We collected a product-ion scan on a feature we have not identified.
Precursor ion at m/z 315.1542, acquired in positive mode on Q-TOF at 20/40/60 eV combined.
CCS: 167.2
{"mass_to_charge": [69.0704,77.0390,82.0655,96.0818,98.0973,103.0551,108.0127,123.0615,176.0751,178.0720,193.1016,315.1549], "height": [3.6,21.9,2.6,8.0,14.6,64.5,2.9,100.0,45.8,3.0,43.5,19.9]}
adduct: [M+H]+
neutral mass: 314.1464
precursor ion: C15H24FN2O2S+
fragments: 176.0751 C7H14NO2S+, 123.0615 C8H8F+, 98.0973 C6H12N+, 96.0818 C6H10N+, 77.0390 C6H5+, 69.0704 C5H9+
diagnostic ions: 77.0390 = phenyl
formula: C15H23FN2O2S
rdbe: 5
groups: secondary amine; sulfonamide; benzene ring; piperidine; aryl fluoride
smiles: CC(NC1CCN(S(C)(=O)=O)CC1C)c1cccc(F)c1
